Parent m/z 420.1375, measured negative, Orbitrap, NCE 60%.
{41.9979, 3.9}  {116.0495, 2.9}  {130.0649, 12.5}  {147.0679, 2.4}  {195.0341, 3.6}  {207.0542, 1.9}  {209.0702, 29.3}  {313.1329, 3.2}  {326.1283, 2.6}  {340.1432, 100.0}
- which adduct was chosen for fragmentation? [M-H]-
- MolecularFormula: C23H23N3O3S
- Which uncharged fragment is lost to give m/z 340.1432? CH4O2S
- rdbe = 14
- Structural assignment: CS(=O)(=O)N1CCCc2cc(C(=O)Nc3ccc(Cc4ccncc4)cc3)ccc21
